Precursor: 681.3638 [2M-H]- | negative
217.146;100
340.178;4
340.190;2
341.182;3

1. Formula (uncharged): C18H23N5O2
2. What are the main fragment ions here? 340.178 C18H22N5O2-, 217.146 C12H17N4-
3. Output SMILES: Cc1cc(CC(=O)N2CC(c3nc(C4CC4)n[nH]3)C(C3CC3)C2)no1
4. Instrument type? Bruker timsTOF Pro 2
5. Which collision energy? 60 eV
6. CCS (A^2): 259.1
